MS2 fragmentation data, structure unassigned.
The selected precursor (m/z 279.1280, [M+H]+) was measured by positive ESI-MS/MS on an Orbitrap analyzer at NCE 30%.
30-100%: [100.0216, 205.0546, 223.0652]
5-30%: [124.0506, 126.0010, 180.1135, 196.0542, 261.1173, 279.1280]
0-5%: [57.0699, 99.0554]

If [M+H]+ is correct, the neutral compound is 279.1280 - 1.0073 = 278.1207 Da.
Within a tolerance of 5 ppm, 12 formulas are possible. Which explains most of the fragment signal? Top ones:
C14H24Cl2O +1.1 ppm, 61%
C13H24ClO2P +1.7 ppm, 61%
C7H17F3N4O4 +1.9 ppm, 61%
C13H18N4OS +2.1 ppm, 100%
C12H20ClFN2O2 +3.6 ppm, 65%
Assigning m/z 100.0216 as C4H6NS+ works for C13H18N4OS; the same peak has no subformula in C12H20ClFN2O2.
Result: C13H18N4OS explains the most MS/MS signal at +2.1 ppm, RDBE 7.
Going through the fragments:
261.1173 C13H17N4S+, loss of water (H2O)
223.0652 C9H11N4OS+, loss of C4H8
205.0546 C9H9N4S+, loss of C4H10O
180.1135 C9H14N3O+, loss of C4H5NS
126.0010 C5H4NOS+, loss of C8H15N3
124.0506 C5H6N3O+, loss of C8H13NS
100.0216 C4H6NS+, loss of C9H13N3O
Possible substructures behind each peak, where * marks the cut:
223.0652 *n1nc(NC(=O)c2scnc2C)cc1C
180.1135 *C(=O)Nc1cc(C)n(C(C)CC)n1
126.0010 *C(=O)c1scnc1C
124.0506 *C(=O)Nc1cc(C)n(*)n1
Output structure CCC(C)n1nc(NC(=O)c2scnc2C)cc1C, formula C13H18N4OS.
